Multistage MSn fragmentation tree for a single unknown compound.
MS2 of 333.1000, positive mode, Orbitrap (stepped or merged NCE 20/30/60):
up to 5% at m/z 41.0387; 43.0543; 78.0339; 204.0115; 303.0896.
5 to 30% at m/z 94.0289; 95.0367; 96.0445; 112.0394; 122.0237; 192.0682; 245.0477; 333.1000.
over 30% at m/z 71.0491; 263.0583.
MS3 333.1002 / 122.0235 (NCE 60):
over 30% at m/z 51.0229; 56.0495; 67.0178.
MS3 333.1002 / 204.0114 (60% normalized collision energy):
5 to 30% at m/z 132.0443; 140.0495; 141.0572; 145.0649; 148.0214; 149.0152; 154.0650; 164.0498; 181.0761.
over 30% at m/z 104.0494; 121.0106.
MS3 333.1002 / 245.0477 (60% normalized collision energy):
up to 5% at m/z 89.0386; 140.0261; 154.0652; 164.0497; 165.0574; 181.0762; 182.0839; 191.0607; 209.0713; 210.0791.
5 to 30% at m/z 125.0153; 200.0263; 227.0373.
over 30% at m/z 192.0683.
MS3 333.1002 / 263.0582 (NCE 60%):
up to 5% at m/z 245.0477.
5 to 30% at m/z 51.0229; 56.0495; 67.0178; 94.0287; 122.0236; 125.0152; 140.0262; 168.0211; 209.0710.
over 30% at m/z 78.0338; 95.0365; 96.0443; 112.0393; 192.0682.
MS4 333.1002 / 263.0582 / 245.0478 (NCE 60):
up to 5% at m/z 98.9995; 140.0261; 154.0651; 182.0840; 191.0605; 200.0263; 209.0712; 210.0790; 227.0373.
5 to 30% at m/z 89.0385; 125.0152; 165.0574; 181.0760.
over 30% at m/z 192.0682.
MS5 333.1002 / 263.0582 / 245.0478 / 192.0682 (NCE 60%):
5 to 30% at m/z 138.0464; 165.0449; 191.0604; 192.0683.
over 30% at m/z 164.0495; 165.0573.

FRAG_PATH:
C17H18ClN2O3+, minus C11H14ClNO gives C6H4NO2+
C17H18ClN2O3+, minus C4H8O2 gives C13H10ClN2O+
C17H18ClN2O3+, minus C4H6O gives C13H12ClN2O2+, minus H2O gives C13H10ClN2O+, minus ClH2O gives C13H8N2+
1. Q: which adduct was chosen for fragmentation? [M+H]+
2. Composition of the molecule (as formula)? C17H17ClN2O3
3. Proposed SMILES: C1OCCC1Oc1cc(C(=O)Nc2cc(Cl)ccc2C)ccn1
